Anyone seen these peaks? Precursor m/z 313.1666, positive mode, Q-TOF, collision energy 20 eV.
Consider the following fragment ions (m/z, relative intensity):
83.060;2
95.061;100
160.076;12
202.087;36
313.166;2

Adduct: [M+H]+
Fragments: 202.087 C12H12NO2+; 160.076 C10H10NO+; 95.061 C5H7N2+
Formula: C17H20N4O2
Groups: amide, lactam, benzene ring, pyrazole
Smiles: Cn1cc(CNC(=O)CCN2C(=O)CCc3ccccc32)cn1
